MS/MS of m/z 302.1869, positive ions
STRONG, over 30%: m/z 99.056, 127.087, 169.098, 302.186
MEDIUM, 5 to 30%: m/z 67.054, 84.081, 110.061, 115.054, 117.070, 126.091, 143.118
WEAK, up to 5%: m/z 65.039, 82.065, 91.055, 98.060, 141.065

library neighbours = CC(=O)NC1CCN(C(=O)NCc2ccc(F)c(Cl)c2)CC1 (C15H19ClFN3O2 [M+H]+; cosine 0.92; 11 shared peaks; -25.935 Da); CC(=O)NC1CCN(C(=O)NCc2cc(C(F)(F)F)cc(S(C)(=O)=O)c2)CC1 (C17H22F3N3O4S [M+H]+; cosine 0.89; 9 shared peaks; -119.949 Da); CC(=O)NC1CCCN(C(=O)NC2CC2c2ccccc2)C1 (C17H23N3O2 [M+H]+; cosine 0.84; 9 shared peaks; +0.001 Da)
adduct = [M+H]+
candidate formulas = C10H23N9S (-0.3 ppm), C17H23N3O2 (+2.0 ppm), C14H27ClF3N (+4.0 ppm), C12H23F4N3O (+6.3 ppm); 14 CHNOPSFCl formulas within 10 ppm
formula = C17H23N3O2
fragments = 169.098 C8H13N2O2+, 143.118 C7H15N2O+, 127.087 C6H11N2O+, 126.091 C7H12NO+, 117.070 C9H9+, 99.056 C4H7N2O+, 84.081 C5H10N+, 67.054 C5H7+
smiles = CC(=O)NC1CCN(C(=O)NC2CC2c2ccccc2)CC1
instrument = Bruker timsTOF Pro 2
collision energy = stepped 20/40/60 eV
ccs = 171.9
